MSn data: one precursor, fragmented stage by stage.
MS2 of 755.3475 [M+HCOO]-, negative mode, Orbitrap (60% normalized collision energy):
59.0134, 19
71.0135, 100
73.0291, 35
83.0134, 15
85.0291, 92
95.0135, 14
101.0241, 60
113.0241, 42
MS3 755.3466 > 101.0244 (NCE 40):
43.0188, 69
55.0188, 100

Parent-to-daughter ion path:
C37H55O16- -(C33H50O13)-> C4H5O3-
Deduce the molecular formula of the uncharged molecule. C36H54O14
Anyone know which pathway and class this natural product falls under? Terpenoids / Steroids / Cardenolides
Structure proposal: COC1CC(OC2CCC3(C=O)C4CCC5(C)C(C6=CC(=O)OC6)CCC5(O)C4CCC3(O)C2)OC(C)C1OC1OC(CO)C(O)C(O)C1O
Compound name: Strophanthin K
Organisms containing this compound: Strophanthus kombe, Adonis tianschanica, Adonis mongolica
